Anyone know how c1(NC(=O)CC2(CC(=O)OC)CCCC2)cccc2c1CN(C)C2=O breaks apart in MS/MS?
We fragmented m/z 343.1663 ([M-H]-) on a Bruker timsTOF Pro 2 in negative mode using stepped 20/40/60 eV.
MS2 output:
mz	norm. int.	label
107.051	5	C7H7O-
123.082	39	C8H11O-
146.049	18	C8H6N2O-
161.072	74	C9H9N2O-
187.051	6	C10H7N2O2-
267.150	4	C17H19N2O-
269.130	8	C16H17N2O2-
311.140	100	C18H19N2O3-
343.165	3	C19H23N2O4-
CCS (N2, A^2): 187.7
